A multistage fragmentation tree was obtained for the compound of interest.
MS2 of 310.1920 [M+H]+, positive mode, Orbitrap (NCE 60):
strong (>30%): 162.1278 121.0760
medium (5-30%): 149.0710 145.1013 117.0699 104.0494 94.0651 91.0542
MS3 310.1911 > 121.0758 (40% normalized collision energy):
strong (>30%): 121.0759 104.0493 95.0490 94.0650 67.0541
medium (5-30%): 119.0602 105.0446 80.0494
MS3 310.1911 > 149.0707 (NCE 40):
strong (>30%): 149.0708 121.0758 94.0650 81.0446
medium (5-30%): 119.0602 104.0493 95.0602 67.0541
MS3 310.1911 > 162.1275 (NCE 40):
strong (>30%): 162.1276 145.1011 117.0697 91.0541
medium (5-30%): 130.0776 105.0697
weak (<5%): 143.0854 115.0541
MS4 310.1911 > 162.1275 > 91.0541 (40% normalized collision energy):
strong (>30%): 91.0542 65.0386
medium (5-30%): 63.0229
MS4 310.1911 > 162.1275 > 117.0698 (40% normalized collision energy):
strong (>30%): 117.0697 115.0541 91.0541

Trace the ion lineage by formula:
C19H24N3O+ -(C12H15NO)-> C7H9N2+
C19H24N3O+ -(C11H15N)-> C8H9N2O+
C19H24N3O+ -(C8H8N2O)-> C11H16N+ -(C4H9N)-> C7H7+
C19H24N3O+ -(C8H8N2O)-> C11H16N+ -(C2H7N)-> C9H9+
{"formula": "C19H23N3O", "smiles": "c12[nH]cnc1CCC(C(=O)N1CCC(Cc3ccccc3)C1)C2"}
